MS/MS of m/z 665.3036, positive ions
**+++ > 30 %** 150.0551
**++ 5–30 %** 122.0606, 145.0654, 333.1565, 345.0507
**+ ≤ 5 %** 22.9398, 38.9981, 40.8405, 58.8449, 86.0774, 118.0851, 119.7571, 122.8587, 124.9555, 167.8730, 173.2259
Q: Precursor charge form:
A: [2M+H]+
Q: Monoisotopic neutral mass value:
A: 332.1485
Q: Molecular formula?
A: C16H20N4O4
Q: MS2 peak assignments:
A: 150.0551 C8H8NO2+, 122.0606 C7H8NO+
Q: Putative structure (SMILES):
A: COc1cc(C)cnc1C(=O)N1CC(OC)CC1c1nc(C)no1
Q: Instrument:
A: Bruker timsTOF Pro 2
Q: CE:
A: 60 eV
Q: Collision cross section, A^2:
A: 239.9
